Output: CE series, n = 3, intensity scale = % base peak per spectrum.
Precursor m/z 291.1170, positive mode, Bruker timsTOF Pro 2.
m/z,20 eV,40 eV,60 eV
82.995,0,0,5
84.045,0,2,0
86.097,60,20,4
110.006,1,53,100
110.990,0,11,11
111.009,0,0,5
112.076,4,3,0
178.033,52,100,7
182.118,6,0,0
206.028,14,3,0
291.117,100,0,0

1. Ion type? [M+H]+
2. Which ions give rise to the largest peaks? 206.028 C10H8NO2S+, 178.033 C9H8NOS+, 86.097 C5H12N+
3. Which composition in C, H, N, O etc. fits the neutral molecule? C15H18N2O2S
4. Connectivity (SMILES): C(C)N(C(=O)Cc1nc(-c2ccsc2)oc1C)C1CC1
